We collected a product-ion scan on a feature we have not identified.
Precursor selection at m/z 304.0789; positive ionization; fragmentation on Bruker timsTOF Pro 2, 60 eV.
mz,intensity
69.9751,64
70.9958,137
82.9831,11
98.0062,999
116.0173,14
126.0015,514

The [M+H]+ assignment implies a neutral mass of 304.0789 - 1.0073 = 303.0716 Da.
Of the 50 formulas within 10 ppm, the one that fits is C11H17N3O3S2 (+1.6 ppm, RDBE 5).
MS2 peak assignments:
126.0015 C5H4NOS+, loss of C6H14N2O2S
98.0062 C4H4NS+, loss of C7H14N2O3S
70.9958 C3H3S+, loss of C8H15N3O3S
Possible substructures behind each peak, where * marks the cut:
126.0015 *C(=O)c1cc(C)sn1
98.0062 *c1cc(C)sn1
The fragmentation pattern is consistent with Cc1cc(C(=O)N2CC(C)C(CS(N)(=O)=O)C2)ns1, formula C11H17N3O3S2.
